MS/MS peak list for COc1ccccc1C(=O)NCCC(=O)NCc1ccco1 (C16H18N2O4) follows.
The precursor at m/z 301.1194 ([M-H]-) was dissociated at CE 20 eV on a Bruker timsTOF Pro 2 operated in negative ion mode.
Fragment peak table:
strong (>30%): 301.120 150.056 96.045
medium (5-30%): 221.094 204.067 136.042
weak (<5%): 204.062 79.020
Ion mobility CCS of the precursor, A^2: 171.3
